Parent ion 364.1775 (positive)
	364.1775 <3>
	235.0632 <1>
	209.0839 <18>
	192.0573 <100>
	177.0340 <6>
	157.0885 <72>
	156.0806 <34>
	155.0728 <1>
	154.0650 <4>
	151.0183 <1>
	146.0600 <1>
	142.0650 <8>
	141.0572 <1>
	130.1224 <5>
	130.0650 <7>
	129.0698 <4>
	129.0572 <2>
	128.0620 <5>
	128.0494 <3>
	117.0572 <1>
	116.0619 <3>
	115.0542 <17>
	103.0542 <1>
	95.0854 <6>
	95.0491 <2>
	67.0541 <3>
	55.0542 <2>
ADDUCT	[M+H]+
NEUTRAL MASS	363.1714
FORMULA	C19H26ClN3O2
FRAGMENTS	209.0839 C11H14ClN2+, 192.0573 C11H11ClN+, 157.0885 C11H11N+, 156.0806 C11H10N+, 142.0650 C10H8N+, 130.0650 C9H8N+, 115.0542 C9H7+, 95.0854 C7H11+
SMILES	Cn1cc(CCNC(=O)NC2CCC(CO)CC2)c2ccc(Cl)cc21
INSTRUMENT	Orbitrap ID-X, MSn scans merged into one pseudo-MS2
COLLISION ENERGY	stepped or merged NCE 15/20/40/60
